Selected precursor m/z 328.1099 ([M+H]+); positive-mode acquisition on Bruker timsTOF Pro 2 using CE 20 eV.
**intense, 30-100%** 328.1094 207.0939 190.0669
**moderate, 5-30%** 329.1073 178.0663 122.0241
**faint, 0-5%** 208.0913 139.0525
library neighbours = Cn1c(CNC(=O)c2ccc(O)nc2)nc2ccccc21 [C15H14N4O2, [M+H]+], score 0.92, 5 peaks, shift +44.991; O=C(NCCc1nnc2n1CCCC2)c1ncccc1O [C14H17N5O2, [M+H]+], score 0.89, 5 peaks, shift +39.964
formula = C17H14FN3O3
fragments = 207.0939 C11H12FN2O+; 190.0669 C11H9FNO+; 122.0241 C6H4NO2+
groups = amide, benzene ring, pyridine, aryl fluoride
smiles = O=C(NCCc1coc(-c2ccc(F)cc2)n1)c1ccc(O)nc1
